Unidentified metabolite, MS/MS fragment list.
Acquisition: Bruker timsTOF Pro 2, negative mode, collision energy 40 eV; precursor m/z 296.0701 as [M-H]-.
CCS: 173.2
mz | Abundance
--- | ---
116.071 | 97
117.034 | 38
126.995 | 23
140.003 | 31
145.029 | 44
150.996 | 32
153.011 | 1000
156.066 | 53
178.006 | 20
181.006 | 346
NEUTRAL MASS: 297.0768
FORMULA: C14H16ClNO4
SMILES: CC(C)C(NC(=O)C1Cc2cc(Cl)ccc2O1)C(=O)O
